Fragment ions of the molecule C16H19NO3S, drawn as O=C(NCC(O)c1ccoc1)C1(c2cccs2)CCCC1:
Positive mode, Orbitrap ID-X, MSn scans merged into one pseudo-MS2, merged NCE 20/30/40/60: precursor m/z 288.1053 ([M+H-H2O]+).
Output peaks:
   peak_mz     Height        Ion
   41.0386         20      C3H5+
   44.9794         98
   53.0386        172      C4H5+
   67.0541        214      C5H7+
   79.0541         38      C6H7+
   97.0105        999     C5H5S+
  110.0183         21     C6H6S+
  123.0261         22     C7H7S+
  151.0574        609    C9H11S+
  288.1054         71 C16H18NO2S+
